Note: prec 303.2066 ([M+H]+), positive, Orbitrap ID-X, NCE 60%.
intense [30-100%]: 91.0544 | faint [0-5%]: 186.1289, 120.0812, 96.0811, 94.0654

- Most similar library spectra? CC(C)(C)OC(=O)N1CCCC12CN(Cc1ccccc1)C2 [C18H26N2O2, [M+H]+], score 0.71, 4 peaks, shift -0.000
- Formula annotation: C18H26N2O2
- Annotate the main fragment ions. 91.0544 C7H7+
- Which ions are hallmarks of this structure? 91.0544 = benzyl/tropylium
- Which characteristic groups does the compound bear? tertiary amine, carbamate, benzene ring, pyrrolidine
- Tentative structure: CC(C)(C)OC(=O)NC1CN(Cc2ccccc2)CC12CC2
